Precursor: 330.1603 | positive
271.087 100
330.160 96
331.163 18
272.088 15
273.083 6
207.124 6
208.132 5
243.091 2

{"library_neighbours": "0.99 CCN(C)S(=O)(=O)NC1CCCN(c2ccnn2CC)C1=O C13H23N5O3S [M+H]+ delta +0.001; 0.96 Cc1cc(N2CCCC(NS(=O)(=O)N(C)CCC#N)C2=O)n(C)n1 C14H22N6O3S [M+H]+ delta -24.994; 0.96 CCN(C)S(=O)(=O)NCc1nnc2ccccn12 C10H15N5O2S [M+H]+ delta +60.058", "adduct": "[M+H]+", "formula": "C13H23N5O3S", "smiles": "CCN(C)S(=O)(=O)NC1CCCN(c2cc(C)nn2C)C1=O", "name": "1-(1,3-dimethyl-1H-pyrazol-5-yl)-3-{[ethyl(methyl)sulfamoyl]amino}piperidin-2-one", "instrument": "Bruker timsTOF Pro 2", "collision_energy": "20 eV", "ccs": "174.2"}
